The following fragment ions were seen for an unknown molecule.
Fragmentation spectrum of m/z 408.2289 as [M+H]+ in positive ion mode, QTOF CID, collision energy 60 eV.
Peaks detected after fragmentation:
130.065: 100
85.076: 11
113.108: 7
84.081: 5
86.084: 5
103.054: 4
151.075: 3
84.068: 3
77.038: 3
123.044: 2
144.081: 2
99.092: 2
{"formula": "C24H29N3O3", "smiles": "COc1ccc(OCCN2CCN(C(=O)CCc3c[nH]c4ccccc34)CC2)cc1"}
